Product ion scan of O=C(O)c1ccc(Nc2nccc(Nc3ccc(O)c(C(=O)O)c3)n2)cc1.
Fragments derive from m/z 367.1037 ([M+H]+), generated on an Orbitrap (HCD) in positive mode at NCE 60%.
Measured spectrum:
MZ, intensity, assignment
80.049, 43, C5H6N+
108.044, 95, C6H6NO+
131.060, 38, 
132.044, 44, 
159.055, 77, 
170.071, 34, C10H8N3+
189.029, 37, 
196.050, 86, C11H6N3O+
247.097, 52, C15H11N4+
249.113, 60, C15H13N4+
275.092, 60, C16H11N4O+
277.108, 40, C16H13N4O+
293.103, 100, C16H13N4O2+
305.103, 33, C17H13N4O2+
321.098, 54, C17H13N4O3+
349.093, 44, C18H13N4O4+
